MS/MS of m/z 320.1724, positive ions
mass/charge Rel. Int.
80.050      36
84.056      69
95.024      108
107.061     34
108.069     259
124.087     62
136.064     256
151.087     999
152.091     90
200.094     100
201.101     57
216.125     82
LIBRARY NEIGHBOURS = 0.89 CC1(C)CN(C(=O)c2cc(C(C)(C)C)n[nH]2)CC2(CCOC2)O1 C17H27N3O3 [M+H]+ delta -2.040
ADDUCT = [M+H]+
CANDIDATE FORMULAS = C15H21N5O3 (+2.1 ppm), C14H26ClN3O3 (-3.6 ppm), C12H25N5O3S (-8.4 ppm); 21 CHNOPSFCl formulas within 10 ppm
FORMULA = C15H21N5O3
PRECURSOR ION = C15H22N5O3+
FRAGMENTS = 216.125 C11H14N5+; 200.094 C10H10N5+; 151.087 C8H11N2O+; 108.069 C6H8N2+; 95.024 C4H3N2O+
SMILES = CC(C)(C)c1cc(C(=O)Nc2ccn(C(C)(C)C(=O)O)n2)[nH]n1
INSTRUMENT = Bruker timsTOF Pro 2
COLLISION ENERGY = 60 eV
CCS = 182.5
